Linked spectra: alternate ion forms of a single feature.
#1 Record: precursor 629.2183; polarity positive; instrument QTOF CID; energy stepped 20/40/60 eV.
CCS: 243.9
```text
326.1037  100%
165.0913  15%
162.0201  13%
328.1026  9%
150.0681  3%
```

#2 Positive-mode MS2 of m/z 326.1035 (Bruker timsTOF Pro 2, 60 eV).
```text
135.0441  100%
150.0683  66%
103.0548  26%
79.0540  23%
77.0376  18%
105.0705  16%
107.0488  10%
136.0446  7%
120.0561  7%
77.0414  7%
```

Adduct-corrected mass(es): 303.1145 from 629.2183 as [2M+Na]+; 303.1143 from 326.1035 as [M+Na]+.
Formula	C13H21NO5S
Fragments	from the [2M+Na]+ precursor, 326.1037 C13H21NNaO5S+; 165.0913 C10H13O2+; 162.0201 C3H9NNaO3S+
Smiles	COCCS(=O)(=O)NC(C)c1cc(OC)ccc1OC
